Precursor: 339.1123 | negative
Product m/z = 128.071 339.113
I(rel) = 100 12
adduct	[M-H]-
neutral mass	340.1190
formula	C16H21ClN2O4
smiles	COc1cc(CCNC(=O)N2CCCC(C(=O)O)C2)ccc1Cl
instrument	Bruker timsTOF Pro 2
collision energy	20 eV
ccs	176.5
